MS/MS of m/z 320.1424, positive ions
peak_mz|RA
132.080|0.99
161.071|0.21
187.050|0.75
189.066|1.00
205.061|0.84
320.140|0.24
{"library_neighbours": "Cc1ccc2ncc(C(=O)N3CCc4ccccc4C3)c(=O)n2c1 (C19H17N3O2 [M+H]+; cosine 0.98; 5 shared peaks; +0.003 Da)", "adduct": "[M+H]+", "formula": "C16H21N3O2S", "instrument": "Orbitrap ID-X", "collision_energy": "NCE 30"}
